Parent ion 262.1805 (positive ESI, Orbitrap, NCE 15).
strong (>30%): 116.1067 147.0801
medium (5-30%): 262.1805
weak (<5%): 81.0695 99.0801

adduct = [M+H]+
formula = C16H23NO2
smiles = Oc1ccc2c(c1)C(NC1CCC(O)CC1)CCC2
